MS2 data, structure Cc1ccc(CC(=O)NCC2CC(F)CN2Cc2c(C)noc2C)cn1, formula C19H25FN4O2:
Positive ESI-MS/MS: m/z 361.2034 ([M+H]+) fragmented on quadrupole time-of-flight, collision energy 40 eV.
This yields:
major (>30%): 110.0609,134.0610
moderate (5-30%): 68.0507 [C4H6N+],102.0723 [C5H9FN+],119.0987 [C5H12FN2+],151.0876,235.1242 [C13H16FN2O+],252.1514 [C13H19FN3O+]
minor (<5%): 82.0661 [C5H8N+],106.0661
CCS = 176.8
